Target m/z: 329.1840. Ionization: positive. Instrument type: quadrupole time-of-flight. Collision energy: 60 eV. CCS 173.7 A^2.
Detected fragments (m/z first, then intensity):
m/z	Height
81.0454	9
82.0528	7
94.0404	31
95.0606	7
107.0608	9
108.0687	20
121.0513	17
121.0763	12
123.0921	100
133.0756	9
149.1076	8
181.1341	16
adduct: [M+H]+
formula: C15H20N8O
smiles: COCCn1ccnc1C1N(c2nccn3nnnc23)CC1(C)C
